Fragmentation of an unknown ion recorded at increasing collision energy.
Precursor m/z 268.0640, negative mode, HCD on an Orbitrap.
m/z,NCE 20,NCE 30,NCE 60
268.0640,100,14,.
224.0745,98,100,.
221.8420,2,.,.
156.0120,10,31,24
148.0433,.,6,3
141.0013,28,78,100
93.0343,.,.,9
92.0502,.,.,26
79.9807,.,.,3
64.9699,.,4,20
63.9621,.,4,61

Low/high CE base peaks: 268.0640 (C12H14NO4S-) / 141.0013 (C6H5O2S-).
1. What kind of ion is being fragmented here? [M-H]-
2. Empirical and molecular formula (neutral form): C12H15NO4S
3. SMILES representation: O=C(O)C1CCN(S(=O)(=O)c2ccccc2)CC1
